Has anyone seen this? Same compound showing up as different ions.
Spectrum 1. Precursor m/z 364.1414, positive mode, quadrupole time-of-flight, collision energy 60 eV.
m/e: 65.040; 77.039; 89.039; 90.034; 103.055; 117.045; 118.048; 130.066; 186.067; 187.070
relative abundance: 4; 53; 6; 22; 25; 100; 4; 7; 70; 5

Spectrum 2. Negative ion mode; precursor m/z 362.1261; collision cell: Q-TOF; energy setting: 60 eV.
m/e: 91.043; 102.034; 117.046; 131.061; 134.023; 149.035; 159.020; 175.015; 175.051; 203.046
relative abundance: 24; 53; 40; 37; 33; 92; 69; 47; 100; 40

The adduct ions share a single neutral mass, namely 363.1341 from 364.1414 as [M+H]+, 363.1334 from 362.1261 as [M-H]-.
- Composition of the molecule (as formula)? C19H17N5O3
- Which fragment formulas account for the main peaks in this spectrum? from the [M-H]- precursor, 175.051 C9H7N2O2-; 175.015 C8H3N2O3-; 159.020 C8H3N2O2-; 149.035 C7H5N2O2-; 102.034 C7H4N-
- Report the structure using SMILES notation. c1ccc(-n2nc(C)c(C(=O)Nc3ccc4c(c3)NC(=O)C(C)O4)n2)cc1
